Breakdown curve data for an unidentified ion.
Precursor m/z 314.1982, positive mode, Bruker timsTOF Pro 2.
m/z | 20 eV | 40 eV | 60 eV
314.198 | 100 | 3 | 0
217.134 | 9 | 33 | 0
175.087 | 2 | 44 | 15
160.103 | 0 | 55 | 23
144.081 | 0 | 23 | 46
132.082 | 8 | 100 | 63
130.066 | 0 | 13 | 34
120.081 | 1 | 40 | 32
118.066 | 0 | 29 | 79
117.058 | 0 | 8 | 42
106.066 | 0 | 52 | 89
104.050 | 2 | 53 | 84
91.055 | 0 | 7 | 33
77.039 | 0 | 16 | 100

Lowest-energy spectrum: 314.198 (C17H24N5O+) on top. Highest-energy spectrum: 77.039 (C6H5+) on top.
adduct	[M+H]+
fragments	217.134 C13H17N2O+; 175.087 C10H11N2O+; 144.081 C10H10N+; 132.082 C9H10N+; 130.066 C9H8N+; 120.081 C8H10N+; 118.066 C8H8N+; 117.058 C8H7N+
formula	C17H23N5O
smiles	CCC1CN(c2ccccc2)CCN1C(=O)c1cnnn1CC
